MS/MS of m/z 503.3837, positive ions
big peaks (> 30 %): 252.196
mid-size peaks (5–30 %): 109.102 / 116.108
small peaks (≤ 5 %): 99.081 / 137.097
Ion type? [2M+H]+. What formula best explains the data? C15H25NO2. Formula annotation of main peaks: 252.196 C15H26NO2+; 116.108 C6H14NO+; 109.102 C8H13+. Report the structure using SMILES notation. C1CC2CCC1CC2C(=O)NC1CCCOCC1. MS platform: Bruker timsTOF Pro 2. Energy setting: 20/40/60 eV combined. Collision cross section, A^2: 232.4.
